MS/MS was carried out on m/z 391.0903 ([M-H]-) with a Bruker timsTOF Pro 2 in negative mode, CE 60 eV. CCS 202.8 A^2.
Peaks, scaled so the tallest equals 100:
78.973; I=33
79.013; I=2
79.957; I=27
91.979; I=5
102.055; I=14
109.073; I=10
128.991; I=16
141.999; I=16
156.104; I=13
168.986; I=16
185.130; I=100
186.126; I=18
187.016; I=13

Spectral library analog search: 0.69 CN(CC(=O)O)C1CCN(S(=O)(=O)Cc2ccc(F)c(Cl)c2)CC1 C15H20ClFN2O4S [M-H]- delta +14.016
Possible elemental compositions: C16H22ClFN2O4S (+0.7 ppm), C18H13FN8S (+2.0 ppm), C28H12N2O (+6.7 ppm), C12H18ClFN8O2S (+7.6 ppm), C14H21F4O6P (-9.2 ppm); 189 CHNOPSFCl formulas within 10 ppm
Neutral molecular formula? C16H22ClFN2O4S
Assigned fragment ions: 185.130 C9H17N2O2-; 156.104 C8H14NO2-; 128.991 C6H3ClF-; 102.055 C4H8NO2-; 79.957 O3S-
Putative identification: 2-({1-[(3-chloro-4-fluorophenyl)methanesulfonyl]piperidin-4-yl}(ethyl)amino)acetic acid
In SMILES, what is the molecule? CCN(CC(=O)O)C1CCN(S(=O)(=O)Cc2ccc(F)c(Cl)c2)CC1
